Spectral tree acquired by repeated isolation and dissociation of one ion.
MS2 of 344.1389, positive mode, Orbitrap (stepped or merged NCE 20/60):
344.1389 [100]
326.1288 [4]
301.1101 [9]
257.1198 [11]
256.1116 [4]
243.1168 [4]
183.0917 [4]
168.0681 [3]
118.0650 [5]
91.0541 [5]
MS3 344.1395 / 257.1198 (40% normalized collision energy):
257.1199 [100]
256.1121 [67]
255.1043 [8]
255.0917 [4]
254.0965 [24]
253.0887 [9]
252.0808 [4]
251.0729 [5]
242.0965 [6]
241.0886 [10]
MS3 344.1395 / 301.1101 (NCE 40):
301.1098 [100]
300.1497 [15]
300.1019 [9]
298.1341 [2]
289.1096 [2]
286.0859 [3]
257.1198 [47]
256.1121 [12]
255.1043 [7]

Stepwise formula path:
C21H18N3O2+, minus CH3N2 gives C20H15NO2+
Precursor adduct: [M+H]+
Q: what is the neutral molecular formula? C21H17N3O2
Canonical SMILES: Cc1ccc(-c2cc(C(=O)O)c3c(-c4ccc(C)cc4)[nH]nc3n2)cc1
